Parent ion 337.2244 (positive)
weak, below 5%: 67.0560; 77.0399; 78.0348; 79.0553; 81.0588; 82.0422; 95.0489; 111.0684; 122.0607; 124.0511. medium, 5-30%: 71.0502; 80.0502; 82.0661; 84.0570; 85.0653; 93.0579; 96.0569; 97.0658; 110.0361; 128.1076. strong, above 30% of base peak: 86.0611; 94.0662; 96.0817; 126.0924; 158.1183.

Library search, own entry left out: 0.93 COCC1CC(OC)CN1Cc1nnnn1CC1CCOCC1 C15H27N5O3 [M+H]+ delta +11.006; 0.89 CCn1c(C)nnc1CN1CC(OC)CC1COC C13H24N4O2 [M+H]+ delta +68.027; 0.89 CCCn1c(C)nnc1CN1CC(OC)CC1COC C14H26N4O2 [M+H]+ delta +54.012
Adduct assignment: [M+H]+
Which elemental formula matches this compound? C17H28N4O3
Assign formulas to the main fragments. 158.1183 C8H16NO2+; 96.0817 C6H10N+; 94.0662 C6H8N+
Candidate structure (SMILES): COCC1CC(OC)CN1CC(=O)Nc1ccnn1C1CCCC1
Which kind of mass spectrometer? Bruker timsTOF Pro 2
Collision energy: 60 eV
Collision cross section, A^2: 181.8
